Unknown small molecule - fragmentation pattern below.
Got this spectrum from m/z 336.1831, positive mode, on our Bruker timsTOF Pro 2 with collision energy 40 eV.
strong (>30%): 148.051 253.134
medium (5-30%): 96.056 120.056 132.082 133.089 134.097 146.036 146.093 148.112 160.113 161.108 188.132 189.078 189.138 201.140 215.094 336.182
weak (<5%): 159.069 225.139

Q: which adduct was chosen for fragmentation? [M+H]+
Formula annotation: C19H21N5O
Putative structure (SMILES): Cc1ccc(C)c(N2CCN(C(=O)c3ccc4nncn4c3)CC2)c1
